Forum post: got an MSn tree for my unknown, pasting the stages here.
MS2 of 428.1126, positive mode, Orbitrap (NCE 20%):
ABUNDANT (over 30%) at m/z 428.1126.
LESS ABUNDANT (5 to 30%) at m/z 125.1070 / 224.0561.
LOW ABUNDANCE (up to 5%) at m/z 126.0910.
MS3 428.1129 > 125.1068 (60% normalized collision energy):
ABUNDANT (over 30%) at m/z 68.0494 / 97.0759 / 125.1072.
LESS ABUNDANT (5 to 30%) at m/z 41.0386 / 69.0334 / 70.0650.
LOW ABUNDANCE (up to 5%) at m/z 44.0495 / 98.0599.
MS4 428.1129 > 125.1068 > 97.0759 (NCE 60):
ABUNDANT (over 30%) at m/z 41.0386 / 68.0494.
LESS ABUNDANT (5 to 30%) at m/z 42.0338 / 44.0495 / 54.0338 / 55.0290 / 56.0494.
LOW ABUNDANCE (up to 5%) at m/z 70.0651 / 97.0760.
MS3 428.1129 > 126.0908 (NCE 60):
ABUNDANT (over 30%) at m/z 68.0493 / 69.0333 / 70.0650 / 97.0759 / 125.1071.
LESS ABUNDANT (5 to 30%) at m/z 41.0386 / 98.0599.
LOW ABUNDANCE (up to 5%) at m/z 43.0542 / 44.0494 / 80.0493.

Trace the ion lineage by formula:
C18H26N3O3S3+ -(C11H13NO3S3)-> C7H13N2+ -(C2H4)-> C5H9N2+
C18H26N3O3S3+ -(C11H14N2O2S3)-> C7H12NO+
{"adduct": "[M+H]+", "formula": "C18H25N3O3S3", "name": "4-(4-tert-butyl-1,3-thiazol-2-yl)-N-[3-(2-oxopyrrolidin-1-yl)propyl]thiophene-2-sulfonamide", "smiles": "CC(C)(C)c1csc(-c2csc(S(=O)(=O)NCCCN3CCCC3=O)c2)n1"}
